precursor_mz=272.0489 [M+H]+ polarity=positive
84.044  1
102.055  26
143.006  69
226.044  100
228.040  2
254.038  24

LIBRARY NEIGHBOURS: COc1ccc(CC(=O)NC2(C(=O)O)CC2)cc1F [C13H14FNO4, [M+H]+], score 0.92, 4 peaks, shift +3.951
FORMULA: C12H11ClFNO3
FRAGMENTS: 226.044 C11H10ClFNO+; 143.006 C7H5ClF+; 102.055 C4H8NO2+
GROUPS: carboxylic acid; amide; benzene ring; aryl fluoride; aryl chloride
SMILES: O=C(Cc1c(F)cccc1Cl)NC1(C(=O)O)CC1
INSTRUMENT: Bruker timsTOF Pro 2
COLLISION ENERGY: 20 eV
CCS: 151.5
